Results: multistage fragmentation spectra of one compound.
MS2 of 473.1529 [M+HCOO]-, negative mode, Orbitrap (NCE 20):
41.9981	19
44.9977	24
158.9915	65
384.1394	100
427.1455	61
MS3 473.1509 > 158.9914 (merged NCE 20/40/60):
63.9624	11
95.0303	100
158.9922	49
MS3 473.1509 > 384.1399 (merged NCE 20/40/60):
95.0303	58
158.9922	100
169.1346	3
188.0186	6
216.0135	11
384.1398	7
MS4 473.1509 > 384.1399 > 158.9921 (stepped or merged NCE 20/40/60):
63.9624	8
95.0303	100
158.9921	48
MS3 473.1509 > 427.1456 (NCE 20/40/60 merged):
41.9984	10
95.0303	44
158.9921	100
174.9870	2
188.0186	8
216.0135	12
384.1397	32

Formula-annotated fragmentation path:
C19H26FN4O7S- -(C2H3NO3)-> C17H23FN3O4S- -(C11H19N3O2)-> C6H4FO2S-
C19H26FN4O7S- -(CH2O2)-> C18H24FN4O5S-
1. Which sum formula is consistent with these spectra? C18H25FN4O5S
2. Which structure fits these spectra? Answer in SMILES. NC(=O)N1CCCC(CNC(=O)C2CC(O)CN2S(=O)(=O)c2ccc(F)cc2)C1
